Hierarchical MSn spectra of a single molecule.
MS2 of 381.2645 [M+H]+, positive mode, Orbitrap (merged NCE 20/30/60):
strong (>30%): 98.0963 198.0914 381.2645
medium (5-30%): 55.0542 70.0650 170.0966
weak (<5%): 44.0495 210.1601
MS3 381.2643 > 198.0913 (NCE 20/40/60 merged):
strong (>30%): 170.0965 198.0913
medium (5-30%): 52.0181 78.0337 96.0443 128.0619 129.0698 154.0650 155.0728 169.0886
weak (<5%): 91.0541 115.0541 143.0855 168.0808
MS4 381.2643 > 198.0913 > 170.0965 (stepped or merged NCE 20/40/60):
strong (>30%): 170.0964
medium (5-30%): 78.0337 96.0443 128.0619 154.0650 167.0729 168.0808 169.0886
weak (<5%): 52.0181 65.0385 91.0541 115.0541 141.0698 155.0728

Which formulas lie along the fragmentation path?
C23H33N4O+ -(C10H21N3)-> C13H12NO+ -(CO)-> C12H12N+
- Anyone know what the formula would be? C23H32N4O
- Title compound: 1-[1-METHYL-4-(4-METHYLPHENYL)-1H-PYRROLE-2-CARBONYL]-4-(1-METHYLPIPERIDIN-4-YL)PIPERAZINE
- SMILES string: Cc1ccc(-c2cc(C(=O)N3CCN(C4CCN(C)CC4)CC3)n(C)c2)cc1
